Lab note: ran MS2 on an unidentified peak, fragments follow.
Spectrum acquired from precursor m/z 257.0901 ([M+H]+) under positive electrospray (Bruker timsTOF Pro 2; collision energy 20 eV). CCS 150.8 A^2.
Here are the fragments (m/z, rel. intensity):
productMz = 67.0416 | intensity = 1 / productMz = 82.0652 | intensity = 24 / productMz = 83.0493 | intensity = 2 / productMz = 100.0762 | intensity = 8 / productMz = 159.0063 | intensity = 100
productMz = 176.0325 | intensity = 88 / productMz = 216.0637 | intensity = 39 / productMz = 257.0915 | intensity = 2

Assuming [M+H]+, what neutral mass results? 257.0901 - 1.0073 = 256.0828 Da.
Taking C12H11F3N2O from the 25 candidates at 10 ppm (+1.9 ppm error, RDBE 7).
The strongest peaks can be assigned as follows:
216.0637 C10H9F3NO+, loss of C2H3N
176.0325 C7H5F3NO+, loss of C5H7N
159.0063 C7H2F3O+, loss of C5H10N2
100.0762 C5H10NO+, loss of C7H2F3N
82.0652 C5H8N+, loss of C7H4F3NO
Likely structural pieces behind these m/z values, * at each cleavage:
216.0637 *C(CC)NC(=O)c1cc(F)c(F)cc1F
176.0325 *NC(=O)c1cc(F)c(F)cc1F
159.0063 *C(=O)c1cc(F)c(F)cc1F
100.0762 *CC(CC)NC(*)=O
What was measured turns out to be CCC(CC#N)NC(=O)c1cc(F)c(F)cc1F, i.e. C12H11F3N2O.
